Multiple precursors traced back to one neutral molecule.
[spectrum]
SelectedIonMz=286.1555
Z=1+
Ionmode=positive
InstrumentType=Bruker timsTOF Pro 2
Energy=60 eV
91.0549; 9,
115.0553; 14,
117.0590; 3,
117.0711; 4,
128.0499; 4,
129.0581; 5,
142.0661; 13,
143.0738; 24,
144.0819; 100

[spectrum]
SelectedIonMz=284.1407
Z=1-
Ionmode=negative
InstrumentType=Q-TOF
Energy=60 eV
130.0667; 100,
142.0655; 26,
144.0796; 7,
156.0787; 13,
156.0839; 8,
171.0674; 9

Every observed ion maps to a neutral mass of 285.1482 from 286.1555 as [M+H]+, 285.1480 from 284.1407 as [M-H]-.
Suggest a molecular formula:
C16H19N3O2
Note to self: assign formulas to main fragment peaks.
from the [M+H]+ precursor, 144.0819 C10H10N+; 143.0738 C10H9N+; 142.0661 C10H8N+; 129.0581 C9H7N+; 115.0553 C9H7+
Write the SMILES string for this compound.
CCN1CN(C(=O)Cc2c[nH]c3c(C)cccc23)CC1=O
